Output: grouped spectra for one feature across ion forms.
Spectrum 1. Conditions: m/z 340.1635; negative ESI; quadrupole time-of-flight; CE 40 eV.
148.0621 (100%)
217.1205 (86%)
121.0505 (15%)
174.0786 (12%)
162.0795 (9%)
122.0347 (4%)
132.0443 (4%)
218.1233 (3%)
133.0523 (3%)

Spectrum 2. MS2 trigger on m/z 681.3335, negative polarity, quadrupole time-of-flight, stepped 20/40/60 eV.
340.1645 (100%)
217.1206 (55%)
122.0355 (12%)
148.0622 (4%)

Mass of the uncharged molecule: 341.1708 from 340.1635 as [M-H]-; 341.1704 from 681.3335 as [2M-H]-.
{"formula": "C15H19N9O", "fragments": "from the [M-H]- precursor, 217.1205 C10H13N6-, 174.0786 C8H8N5-, 162.0795 C7H8N5-, 148.0621 C6H6N5-, 121.0505 C5H5N4-", "smiles": "Cn1ncc2c(N3CCN(C(=O)NCc4cc[nH]n4)CC3)ncnc21", "name": "4-{1-methyl-1H-pyrazolo[3,4-d]pyrimidin-4-yl}-N-[(1H-pyrazol-3-yl)methyl]piperazine-1-carboxamide"}
